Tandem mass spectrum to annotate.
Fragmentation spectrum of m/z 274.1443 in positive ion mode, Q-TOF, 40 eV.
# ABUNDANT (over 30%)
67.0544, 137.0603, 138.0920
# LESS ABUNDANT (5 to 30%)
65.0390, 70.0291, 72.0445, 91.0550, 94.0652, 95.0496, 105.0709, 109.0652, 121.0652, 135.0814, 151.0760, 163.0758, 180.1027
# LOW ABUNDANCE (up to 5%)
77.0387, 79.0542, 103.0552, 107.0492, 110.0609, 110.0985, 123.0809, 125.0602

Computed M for [M+H]+: 274.1443 - 1.0073 = 273.1370
13 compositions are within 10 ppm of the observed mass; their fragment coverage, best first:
C9H19N7OS -0.6 ppm, 99%
C16H19NO3 +1.9 ppm, 99%
C11H20ClN5O +5.1 ppm, 99%
C10H20N5O2P +5.7 ppm, 99%
C9H16FN7O2 +7.6 ppm, 99%
Parsimony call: C16H19NO3 (+1.9 ppm, RDBE 8) beats C9H19N7OS, which covers the fragments equally but needs more heteroatom kinds.
Sub-formulas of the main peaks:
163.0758 C10H11O2+, loss of C6H9NO
151.0760 C9H11O2+, loss of C7H9NO
138.0920 C8H12NO+, loss of C8H8O2
137.0603 C8H9O2+, loss of C8H11NO
135.0814 C9H11O+, loss of C7H9NO2
70.0291 C3H4NO+, loss of C13H16O2
67.0544 C5H7+, loss of C11H13NO3
The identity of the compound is COc1ccc2c(c1)OCCN(C(=O)C1CC=CC1)C2, formula C16H19NO3.
